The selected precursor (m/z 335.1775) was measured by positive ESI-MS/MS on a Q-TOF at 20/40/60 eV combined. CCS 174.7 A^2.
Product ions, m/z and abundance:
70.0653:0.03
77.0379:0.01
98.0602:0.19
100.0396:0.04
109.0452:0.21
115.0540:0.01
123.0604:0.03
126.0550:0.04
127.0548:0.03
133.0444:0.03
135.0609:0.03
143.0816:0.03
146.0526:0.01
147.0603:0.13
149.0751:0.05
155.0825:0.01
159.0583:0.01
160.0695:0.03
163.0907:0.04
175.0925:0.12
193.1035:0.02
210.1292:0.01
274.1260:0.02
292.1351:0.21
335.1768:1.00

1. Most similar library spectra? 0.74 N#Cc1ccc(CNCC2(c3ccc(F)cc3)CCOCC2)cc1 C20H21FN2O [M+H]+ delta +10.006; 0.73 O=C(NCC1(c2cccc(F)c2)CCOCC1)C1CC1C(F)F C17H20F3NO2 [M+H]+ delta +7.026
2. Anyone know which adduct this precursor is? [M+H]+
3. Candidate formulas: C18H23FN2O3 (+2.9 ppm), C16H25F3N2S (+3.5 ppm), C11H20F2N8O2 (+7.5 ppm), C15H24F6O (-8.7 ppm); 39 CHNOPSFCl formulas within 10 ppm
4. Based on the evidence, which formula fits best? C18H23FN2O3
5. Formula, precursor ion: C18H24FN2O3+
6. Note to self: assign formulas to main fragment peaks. 292.1351 C16H19FNO3+, 175.0925 C12H12F+, 147.0603 C10H8F+, 109.0452 C7H6F+, 98.0602 C5H8NO+
7. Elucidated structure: CN1CC(C(=O)NCC2(c3cccc(F)c3)CCOCC2)CC1=O
